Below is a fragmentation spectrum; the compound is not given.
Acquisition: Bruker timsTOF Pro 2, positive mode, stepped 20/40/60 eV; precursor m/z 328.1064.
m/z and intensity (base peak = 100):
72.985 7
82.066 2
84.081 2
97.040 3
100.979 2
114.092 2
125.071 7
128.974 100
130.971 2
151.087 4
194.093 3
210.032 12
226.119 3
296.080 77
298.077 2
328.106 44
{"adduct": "[M+H]+", "formula": "C14H18ClN3O4", "smiles": "COCCN1C(=O)NC2CN(C(=O)c3ccc(Cl)o3)CCC21", "name": "rac-(3aR,7aS)-5-(5-chlorofuran-2-carbonyl)-1-(2-methoxyethyl)-octahydro-1H-imidazo[4,5-c]pyridin-2-one"}
